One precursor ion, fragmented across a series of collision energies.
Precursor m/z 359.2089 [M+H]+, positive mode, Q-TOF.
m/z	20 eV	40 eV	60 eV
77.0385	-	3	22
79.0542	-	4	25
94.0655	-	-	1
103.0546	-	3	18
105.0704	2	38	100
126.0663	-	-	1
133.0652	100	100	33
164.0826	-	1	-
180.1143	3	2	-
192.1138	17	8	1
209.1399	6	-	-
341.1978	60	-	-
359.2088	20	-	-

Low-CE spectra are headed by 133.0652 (C9H9O+); high-CE spectra are headed by 105.0704 (C8H9+).
Question: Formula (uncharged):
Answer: C19H26N4O3
Question: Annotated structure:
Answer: Cc1cc(C)cc(C(=O)NCC2CC(c3nn(C)c(=O)n3C)CC2O)c1
